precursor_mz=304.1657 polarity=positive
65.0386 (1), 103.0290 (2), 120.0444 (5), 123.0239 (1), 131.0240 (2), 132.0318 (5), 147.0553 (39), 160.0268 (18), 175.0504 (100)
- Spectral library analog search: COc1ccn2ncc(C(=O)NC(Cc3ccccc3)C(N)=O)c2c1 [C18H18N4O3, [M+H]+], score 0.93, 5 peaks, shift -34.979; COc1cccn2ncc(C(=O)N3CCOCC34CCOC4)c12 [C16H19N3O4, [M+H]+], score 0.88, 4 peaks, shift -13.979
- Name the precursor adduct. [M+H]+
- Mass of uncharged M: 303.1583
- Which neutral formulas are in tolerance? C16H21N3O3 (+0.4 ppm), C14H23F2N3S (+1.1 ppm), C13H25ClF3NO (+2.5 ppm), C10H22N7O2P (+3.8 ppm); 11 CHNOPSFCl formulas within 5 ppm
- Determine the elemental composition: C16H21N3O3
- What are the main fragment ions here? 175.0504 C9H7N2O2+, 160.0268 C8H4N2O2+, 147.0553 C8H7N2O+
- Which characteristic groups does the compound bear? amide, methoxy, pyridine, piperidine, pyrazole
- Enter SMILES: C1CCN(C(=O)c2cnn3cc(OC)ccc23)CC1(C)OC
- MS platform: Orbitrap ID-X
- Which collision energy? NCE 60%
